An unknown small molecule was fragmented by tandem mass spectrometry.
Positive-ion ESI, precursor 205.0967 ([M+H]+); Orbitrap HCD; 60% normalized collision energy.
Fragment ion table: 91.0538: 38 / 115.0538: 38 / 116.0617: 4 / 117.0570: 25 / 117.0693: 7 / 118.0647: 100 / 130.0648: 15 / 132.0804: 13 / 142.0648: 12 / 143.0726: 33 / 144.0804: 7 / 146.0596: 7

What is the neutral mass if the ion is [M+H]+? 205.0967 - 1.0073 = 204.0894 Da.
For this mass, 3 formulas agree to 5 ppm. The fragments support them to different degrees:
C6H13ClN6 +2.0 ppm, 0%
C11H12N2O2 -2.2 ppm, 100%
C6H12F4N2O +4.2 ppm, 0%
Evidence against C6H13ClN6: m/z 118.0647 is matched only by C8H8N+ from C11H12N2O2.
Chosen: C11H12N2O2. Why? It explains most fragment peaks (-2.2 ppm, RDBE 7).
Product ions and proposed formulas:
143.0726 C10H9N+, loss of CH4NO2
142.0648 C10H8N+, loss of CH5NO2
132.0804 C9H10N+, loss of C2H3NO2
130.0648 C9H8N+, loss of glycine (C2H5NO2); indolylmethyl (quinolinium)
118.0647 C8H8N+, loss of C3H5NO2
117.0570 C8H7N+, loss of C3H6NO2
115.0538 C9H7+, loss of C2H6N2O2
Observed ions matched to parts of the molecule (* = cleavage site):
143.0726 *C(*)Cc1c[nH]c2ccccc12
142.0648 *C(*)Cc1c[nH]c2ccccc12
132.0804 *Cc1c[nH]c2ccccc12
130.0648 *Cc1c[nH]c2ccccc12
Top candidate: D-Tryptophan, C11H12N2O2, SMILES NC(Cc1c[nH]c2ccccc12)C(=O)O
Molecule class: Indoles and derivatives / Indolyl carboxylic acids and derivatives
